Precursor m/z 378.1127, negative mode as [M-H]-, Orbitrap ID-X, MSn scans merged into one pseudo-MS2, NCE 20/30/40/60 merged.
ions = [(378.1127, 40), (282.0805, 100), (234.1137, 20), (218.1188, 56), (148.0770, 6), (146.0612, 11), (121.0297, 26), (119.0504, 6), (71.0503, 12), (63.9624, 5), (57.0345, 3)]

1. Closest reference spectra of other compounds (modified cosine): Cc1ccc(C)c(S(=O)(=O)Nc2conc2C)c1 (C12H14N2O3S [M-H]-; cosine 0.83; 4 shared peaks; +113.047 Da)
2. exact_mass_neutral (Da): 379.1202
3. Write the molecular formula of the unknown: C17H21N3O5S
4. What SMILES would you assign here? O1CCN(C(=O)c2cccc(S(=O)(=O)Nc3cc(C)on3)c2)CC(C)C1
